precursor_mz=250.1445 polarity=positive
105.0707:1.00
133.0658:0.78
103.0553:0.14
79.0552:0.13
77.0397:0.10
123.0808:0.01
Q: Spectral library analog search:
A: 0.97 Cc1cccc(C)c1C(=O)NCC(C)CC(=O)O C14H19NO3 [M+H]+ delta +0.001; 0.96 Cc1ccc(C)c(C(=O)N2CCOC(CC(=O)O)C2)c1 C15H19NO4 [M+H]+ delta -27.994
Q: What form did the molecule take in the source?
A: [M+H]+
Q: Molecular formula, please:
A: C14H19NO3
Q: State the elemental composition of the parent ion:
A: C14H20NO3+
Q: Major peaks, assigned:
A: 133.0658 C9H9O+; 105.0707 C8H9+; 103.0553 C8H7+; 77.0397 C6H5+
Q: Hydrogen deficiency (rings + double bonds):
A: 6
Q: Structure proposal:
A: Cc1cc(C)cc(C(=O)NCC2COCC2O)c1
Q: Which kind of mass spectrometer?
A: Bruker timsTOF Pro 2
Q: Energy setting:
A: 40 eV
Q: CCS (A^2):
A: 160.1
